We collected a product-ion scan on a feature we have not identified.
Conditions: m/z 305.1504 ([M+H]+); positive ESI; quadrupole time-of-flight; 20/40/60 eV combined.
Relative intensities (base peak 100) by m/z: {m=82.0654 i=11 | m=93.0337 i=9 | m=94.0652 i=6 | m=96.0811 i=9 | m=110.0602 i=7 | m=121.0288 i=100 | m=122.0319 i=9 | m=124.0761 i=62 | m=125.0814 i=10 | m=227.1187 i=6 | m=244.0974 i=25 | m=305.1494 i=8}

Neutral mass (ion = [M+H]+): 305.1504 - 1.0073 = 304.1431 Da.
29 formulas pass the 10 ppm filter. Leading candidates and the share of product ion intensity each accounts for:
C9H20N8O2S +0.4 ppm, 90%
C16H20N2O4 +2.7 ppm, 96%
C10H21N6O3P +6.1 ppm, 93%
C9H17FN8O3 +7.8 ppm, 93%
C11H18F2N6O2 -9.2 ppm, 83%
Of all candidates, C16H20N2O4 explains the product ions best (+2.7 ppm, RDBE 8).
Fragment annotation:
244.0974 C14H14NO3+, loss of C2H7NO
227.1187 C14H15N2O+, loss of C2H6O3
124.0761 C7H10NO+, loss of C9H11NO3
121.0288 C7H5O2+, loss of C9H16N2O2
110.0602 C6H8NO+, loss of C10H13NO3
96.0811 C6H10N+, loss of C10H11NO4
94.0652 C6H8N+, loss of C10H13NO4
93.0337 C6H5O+, loss of C10H16N2O3
82.0654 C5H8N+, loss of C11H13NO4
Bond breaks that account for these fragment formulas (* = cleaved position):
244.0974 *C(=O)c1ccc(OCc2ncc(C(C)C)o2)cc1
124.0761 *Cc1ncc(C(C)C)o1
121.0288 *Oc1ccc(C(*)=O)cc1
110.0602 *c1ncc(C(C)C)o1
Everything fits O=C(NCCO)c1ccc(OCc2ncc(C(C)C)o2)cc1, a C16H20N2O4 molecule.
